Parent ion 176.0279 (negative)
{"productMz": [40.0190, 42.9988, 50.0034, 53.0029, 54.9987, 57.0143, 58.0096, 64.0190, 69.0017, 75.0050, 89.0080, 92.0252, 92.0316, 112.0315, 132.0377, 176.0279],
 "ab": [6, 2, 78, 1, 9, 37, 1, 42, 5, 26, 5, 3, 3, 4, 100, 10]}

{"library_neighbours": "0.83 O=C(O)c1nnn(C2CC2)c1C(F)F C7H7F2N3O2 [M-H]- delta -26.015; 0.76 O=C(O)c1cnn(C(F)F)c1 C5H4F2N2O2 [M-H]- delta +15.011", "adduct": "[M-H]-", "formula": "C5H5F2N3O2", "rdbe": "4", "smiles": "Cn1nnc(C(=O)O)c1C(F)F", "name": "5-(difluoromethyl)-1-methyl-1H-1,2,3-triazole-4-carboxylic acid", "instrument": "Orbitrap ID-X, MSn scans merged into one pseudo-MS2", "collision_energy": "merged NCE 15/20/40/60"}
